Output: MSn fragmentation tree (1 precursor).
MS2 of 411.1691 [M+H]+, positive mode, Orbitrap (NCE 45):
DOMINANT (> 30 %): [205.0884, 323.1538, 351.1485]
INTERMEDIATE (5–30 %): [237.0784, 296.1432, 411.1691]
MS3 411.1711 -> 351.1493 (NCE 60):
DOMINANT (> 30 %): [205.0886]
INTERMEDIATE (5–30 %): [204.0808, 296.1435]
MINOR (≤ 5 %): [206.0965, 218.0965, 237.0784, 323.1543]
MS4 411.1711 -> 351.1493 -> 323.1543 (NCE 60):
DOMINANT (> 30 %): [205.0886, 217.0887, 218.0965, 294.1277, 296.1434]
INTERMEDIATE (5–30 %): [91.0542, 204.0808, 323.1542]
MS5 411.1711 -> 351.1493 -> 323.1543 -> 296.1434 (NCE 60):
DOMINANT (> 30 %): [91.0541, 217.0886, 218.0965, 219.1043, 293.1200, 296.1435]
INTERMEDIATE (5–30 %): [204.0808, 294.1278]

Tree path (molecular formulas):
C26H23N2O3+ -(C2H4O2)-> C24H19N2O+ -(CO)-> C23H19N2+ -(CHN)-> C22H18N+
Give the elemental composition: C26H22N2O3. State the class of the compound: Carboxylic acids and derivatives / Amino acids, peptides, and analogues. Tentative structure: O=C(OC)C(Cc1ccccc1)NC(=O)c1cc(-c2ccccc2)nc2ccccc12.
